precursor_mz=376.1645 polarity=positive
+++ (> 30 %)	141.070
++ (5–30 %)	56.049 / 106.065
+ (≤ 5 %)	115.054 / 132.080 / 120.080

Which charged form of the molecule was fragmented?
[M+H]+
neutral_monoisotopic_mass:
375.1583
Composition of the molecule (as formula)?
C22H21N3O3
What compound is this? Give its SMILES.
O=C(NCc1cccc2ccccc12)NCC1CN(c2ccccc2)C(=O)O1
Instrument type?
Orbitrap ID-X
Energy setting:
NCE 60%
